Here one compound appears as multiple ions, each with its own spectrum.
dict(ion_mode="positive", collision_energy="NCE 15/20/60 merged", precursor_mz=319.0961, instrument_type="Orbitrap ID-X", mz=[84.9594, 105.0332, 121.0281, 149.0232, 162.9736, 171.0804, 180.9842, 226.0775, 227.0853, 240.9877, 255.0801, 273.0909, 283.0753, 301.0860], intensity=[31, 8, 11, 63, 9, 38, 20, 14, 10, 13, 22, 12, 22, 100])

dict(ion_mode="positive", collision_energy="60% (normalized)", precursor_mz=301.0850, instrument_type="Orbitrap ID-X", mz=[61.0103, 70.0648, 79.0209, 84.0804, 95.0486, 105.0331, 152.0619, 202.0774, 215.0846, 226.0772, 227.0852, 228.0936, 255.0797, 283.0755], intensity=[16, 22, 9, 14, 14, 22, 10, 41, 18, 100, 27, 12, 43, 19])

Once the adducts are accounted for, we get 318.0888 from 319.0961 as [M+H]+, 318.0883 from 301.0850 as [M+H-H2O]+.
formula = C20H14O4
fragments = from the [M+H-H2O]+ precursor, 283.0755 C20H11O2+, 255.0797 C19H11O+, 227.0852 C18H11+, 226.0772 C18H10+, 105.0331 C7H5O+
smiles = O=C(O)c1ccccc1C(=O)c1ccc(O)c(-c2ccccc2)c1
name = Fendizoic acid
